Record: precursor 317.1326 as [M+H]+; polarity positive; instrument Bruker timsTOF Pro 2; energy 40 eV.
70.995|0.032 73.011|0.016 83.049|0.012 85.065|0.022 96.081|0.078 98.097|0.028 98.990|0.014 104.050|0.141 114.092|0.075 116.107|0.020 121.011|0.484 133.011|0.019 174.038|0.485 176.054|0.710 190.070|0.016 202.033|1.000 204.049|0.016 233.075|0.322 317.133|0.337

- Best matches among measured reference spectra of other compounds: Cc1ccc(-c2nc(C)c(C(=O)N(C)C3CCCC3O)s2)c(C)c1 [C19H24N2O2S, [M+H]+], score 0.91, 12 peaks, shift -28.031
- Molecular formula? C17H20N2O2S
- Which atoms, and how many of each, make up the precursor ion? C17H21N2O2S+
- SMILES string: Cc1nc(-c2ccccc2)sc1C(=O)N(C)C1CCCC1O
